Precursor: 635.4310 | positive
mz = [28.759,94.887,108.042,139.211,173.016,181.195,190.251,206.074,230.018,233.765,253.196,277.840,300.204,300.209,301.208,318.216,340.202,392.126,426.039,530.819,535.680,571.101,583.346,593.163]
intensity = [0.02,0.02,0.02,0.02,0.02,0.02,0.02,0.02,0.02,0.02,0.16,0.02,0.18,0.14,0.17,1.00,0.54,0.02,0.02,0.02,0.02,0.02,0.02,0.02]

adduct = [2M+H]+
formula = C18H27N3O2
rdbe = 7
groups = amide; alcohol; pyridine; pyrrolidine
smiles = CCNc1cc(C(=O)N2CCCC2C2CCCCC2O)ccn1
name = 2-{1-[2-(ethylamino)pyridine-4-carbonyl]pyrrolidin-2-yl}cyclohexan-1-ol
instrument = Bruker timsTOF Pro 2
collision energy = 20/40/60 eV combined
ccs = 259.6
